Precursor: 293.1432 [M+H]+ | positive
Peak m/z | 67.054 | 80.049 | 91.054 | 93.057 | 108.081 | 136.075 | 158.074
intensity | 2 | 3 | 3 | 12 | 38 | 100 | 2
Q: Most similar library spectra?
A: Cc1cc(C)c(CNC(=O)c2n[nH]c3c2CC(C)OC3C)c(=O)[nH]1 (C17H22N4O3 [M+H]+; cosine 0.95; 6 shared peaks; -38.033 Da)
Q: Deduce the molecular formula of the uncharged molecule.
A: C14H20N4OS
Q: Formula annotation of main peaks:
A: 136.075 C8H10NO+; 108.081 C7H10N+; 93.057 C6H7N+
Q: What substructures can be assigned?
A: pyridine
Q: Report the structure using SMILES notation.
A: Cc1cc(C)c(CNc2nc(C(C)(C)C)ns2)c(=O)[nH]1
Q: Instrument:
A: Orbitrap ID-X
Q: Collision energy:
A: 60% (normalized)
